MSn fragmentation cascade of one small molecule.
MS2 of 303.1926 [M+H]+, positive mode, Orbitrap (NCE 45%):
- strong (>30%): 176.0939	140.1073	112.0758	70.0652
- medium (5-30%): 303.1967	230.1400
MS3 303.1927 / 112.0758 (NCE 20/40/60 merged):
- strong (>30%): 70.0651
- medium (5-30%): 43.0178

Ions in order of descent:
C15H23N6O+, minus C9H13N5 gives C6H10NO+
{"formula": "C15H22N6O", "smiles": "n12ncnc1nc(C)c(C)c2N1CCC(N(C)C(C)=O)CC1"}
